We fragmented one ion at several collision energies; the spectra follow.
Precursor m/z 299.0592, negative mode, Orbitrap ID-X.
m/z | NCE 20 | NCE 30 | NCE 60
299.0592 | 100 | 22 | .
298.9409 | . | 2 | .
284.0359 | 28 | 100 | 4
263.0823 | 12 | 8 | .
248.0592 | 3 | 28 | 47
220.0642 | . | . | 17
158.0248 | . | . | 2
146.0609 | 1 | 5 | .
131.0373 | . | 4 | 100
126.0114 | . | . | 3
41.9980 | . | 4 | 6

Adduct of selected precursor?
[M-H]-
Formula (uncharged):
C16H13ClN2O2
Annotation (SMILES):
COc1ccc2[nH]c(C(=O)Nc3ccccc3Cl)cc2c1
